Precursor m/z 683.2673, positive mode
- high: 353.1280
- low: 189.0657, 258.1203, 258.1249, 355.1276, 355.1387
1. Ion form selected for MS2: [2M+Na]+
2. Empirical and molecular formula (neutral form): C18H19FN2O3
3. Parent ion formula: C36H38F2N4NaO6+
4. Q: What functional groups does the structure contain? amide; benzene ring; aryl fluoride
5. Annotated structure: O=C(NC1CCCOc2c(F)cccc21)c1coc(CC2CC2)n1
6. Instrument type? Bruker timsTOF Pro 2
7. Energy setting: 60 eV
8. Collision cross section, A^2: 265.7
